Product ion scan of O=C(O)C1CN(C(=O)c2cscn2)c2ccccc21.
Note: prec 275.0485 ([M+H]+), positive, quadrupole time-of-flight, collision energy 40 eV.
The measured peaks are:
s (above 30% of base peak) at m/z 111.986.
m (5-30%) at m/z 118.066, 83.991.
w (below 5%) at m/z 91.056.
Collision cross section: 155.2
